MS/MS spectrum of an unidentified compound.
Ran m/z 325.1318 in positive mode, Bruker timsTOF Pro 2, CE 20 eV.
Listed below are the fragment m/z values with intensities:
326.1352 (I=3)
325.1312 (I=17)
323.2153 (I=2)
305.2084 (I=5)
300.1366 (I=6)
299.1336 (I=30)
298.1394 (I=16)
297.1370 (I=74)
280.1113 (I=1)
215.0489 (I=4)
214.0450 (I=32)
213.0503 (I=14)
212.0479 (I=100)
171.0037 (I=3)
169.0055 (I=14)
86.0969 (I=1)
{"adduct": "[M+H]+", "neutral_mass": "324.1241", "precursor_ion": "C16H22ClN2O3+", "fragments": "297.1370 C15H22ClN2O2+; 212.0479 C10H11ClNO2+; 169.0055 C8H6ClO2+", "neutral_losses": "CO (carbon monoxide) to 297.1370", "formula": "C16H21ClN2O3", "rdbe": "7", "groups": "amide, lactam, methoxy, benzene ring, piperazine, aryl chloride", "smiles": "COc1cc(C(=O)N2CCNC(=O)C2CC(C)C)ccc1Cl"}
